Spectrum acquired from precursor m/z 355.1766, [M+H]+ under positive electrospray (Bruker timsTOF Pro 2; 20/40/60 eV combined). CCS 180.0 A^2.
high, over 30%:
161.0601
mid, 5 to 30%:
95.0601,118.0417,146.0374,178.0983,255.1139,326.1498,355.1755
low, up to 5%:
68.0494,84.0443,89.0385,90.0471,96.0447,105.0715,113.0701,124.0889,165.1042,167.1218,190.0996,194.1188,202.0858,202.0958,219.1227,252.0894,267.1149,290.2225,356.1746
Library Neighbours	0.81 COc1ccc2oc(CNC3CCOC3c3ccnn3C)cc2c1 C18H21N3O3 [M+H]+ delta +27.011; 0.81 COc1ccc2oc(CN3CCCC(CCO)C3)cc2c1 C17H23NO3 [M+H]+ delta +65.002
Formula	C19H22N4O3
Precursor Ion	C19H23N4O3+
Fragments	326.1498 C18H20N3O3+; 255.1139 C15H15N2O2+; 178.0983 C9H12N3O+; 161.0601 C10H9O2+; 146.0374 C7H4N3O+; 118.0417 C6H4N3+; 95.0601 C5H7N2+; 84.0443 C4H6NO+
Smiles	COc1ccc2oc(CNC3CCC(=O)NC3c3cnn(C)c3)cc2c1
